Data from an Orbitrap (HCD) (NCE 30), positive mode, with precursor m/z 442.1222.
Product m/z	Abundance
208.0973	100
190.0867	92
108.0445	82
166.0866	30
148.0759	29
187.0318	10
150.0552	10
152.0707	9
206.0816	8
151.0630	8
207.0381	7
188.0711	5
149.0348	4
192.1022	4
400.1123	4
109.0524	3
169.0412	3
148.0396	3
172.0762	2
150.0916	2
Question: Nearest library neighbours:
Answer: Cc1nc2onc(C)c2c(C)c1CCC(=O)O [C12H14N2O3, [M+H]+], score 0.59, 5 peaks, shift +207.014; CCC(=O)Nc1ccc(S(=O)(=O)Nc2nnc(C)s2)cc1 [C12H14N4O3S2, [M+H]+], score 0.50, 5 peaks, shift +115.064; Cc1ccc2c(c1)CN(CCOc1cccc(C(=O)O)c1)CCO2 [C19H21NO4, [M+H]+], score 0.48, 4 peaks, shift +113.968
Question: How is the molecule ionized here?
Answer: [M+H]+
Question: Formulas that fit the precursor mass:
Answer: C19H18F3N3O6 (+0.3 ppm), C22H17F2N3O5 (+2.9 ppm), C13H27F3N3O4PS2 (+3.7 ppm); 137 CHNOPSFCl formulas within 5 ppm
Question: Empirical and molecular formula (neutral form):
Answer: C19H18F3N3O6
Question: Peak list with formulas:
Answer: 208.0973 C11H14NO3+; 190.0867 C11H12NO2+; 166.0866 C9H12NO2+; 148.0759 C9H10NO+; 108.0445 C6H6NO+
Question: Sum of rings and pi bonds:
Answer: 11
Question: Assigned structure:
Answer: CC(=O)Nc1ccc(OCC(C)(O)C(=O)Nc2ccc([N+](=O)[O-])c(C(F)(F)F)c2)cc1
Question: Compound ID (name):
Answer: Andarine
